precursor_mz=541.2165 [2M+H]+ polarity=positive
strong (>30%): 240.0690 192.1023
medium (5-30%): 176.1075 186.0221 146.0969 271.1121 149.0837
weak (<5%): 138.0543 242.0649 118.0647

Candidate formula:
C12H18N2O3S
Formula, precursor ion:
C24H37N4O6S2+
Give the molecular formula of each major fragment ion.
240.0690 C11H14NO3S+, 186.0221 C7H8NO3S+, 176.1075 C11H14NO+
Connectivity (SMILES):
CNS(=O)(=O)c1ccc(NC2CCC2)cc1OC
Identify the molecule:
4-(cyclobutylamino)-2-methoxy-N-methylbenzene-1-sulfonamide
Which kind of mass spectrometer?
Bruker timsTOF Pro 2
CE:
40 eV
Collision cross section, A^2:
284.2
